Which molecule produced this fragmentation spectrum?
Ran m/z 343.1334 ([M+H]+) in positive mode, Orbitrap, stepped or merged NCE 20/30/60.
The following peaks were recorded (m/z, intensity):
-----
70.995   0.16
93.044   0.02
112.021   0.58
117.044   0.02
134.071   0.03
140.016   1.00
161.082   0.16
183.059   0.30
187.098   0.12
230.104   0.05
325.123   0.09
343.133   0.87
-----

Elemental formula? C16H18N6OS. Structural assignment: N(CCNC(=O)c1sc(C)nc1C)c1cc(-n2cccc2)ncn1.
